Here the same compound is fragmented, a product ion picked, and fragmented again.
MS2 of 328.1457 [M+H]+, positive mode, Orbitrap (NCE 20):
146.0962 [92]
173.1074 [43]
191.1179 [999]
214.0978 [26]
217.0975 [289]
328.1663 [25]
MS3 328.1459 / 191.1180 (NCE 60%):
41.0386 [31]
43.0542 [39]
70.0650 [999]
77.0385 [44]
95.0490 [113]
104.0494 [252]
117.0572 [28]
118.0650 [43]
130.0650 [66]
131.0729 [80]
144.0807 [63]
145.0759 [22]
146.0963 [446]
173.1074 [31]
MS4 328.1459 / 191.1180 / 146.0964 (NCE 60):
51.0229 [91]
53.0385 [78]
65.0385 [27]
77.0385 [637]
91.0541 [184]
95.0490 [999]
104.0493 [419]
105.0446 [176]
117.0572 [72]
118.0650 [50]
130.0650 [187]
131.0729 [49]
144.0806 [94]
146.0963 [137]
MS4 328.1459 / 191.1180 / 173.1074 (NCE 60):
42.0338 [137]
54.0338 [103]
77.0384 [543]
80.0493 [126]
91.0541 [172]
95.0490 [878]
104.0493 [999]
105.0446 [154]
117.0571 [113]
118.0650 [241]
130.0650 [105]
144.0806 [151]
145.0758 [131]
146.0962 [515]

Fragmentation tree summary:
C18H19FN3O2+, minus C7H4FNO gives C11H15N2O+, minus CH3NO gives C10H12N+
C18H19FN3O2+, minus C7H4FNO gives C11H15N2O+, minus H2O gives C11H13N2+
formula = C18H18FN3O2
smiles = c1ccccc1N1CCCC(NC(=O)Nc2cccc(F)c2)C1=O
